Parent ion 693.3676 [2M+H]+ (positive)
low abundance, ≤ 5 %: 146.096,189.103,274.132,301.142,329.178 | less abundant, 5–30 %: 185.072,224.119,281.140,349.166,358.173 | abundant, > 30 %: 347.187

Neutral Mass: 346.1794
Formula: C21H22N4O
Rdbe: 13
Smiles: Cc1ccncc1C1CCN(C(=O)c2ccc(-n3cccn3)c(C)c2)C1
Name: 4-methyl-3-{1-[3-methyl-4-(1H-pyrazol-1-yl)benzoyl]pyrrolidin-3-yl}pyridine
Instrument: Bruker timsTOF Pro 2
Collision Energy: 60 eV
Ccs: 257.2
